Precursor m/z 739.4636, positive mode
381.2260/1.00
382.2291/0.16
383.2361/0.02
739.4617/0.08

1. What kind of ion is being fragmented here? [2M+Na]+
2. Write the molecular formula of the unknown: C20H30N4O2
3. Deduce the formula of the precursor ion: C40H60N8NaO4+
4. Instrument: Bruker timsTOF Pro 2
5. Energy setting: 20 eV
6. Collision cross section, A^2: 280.1
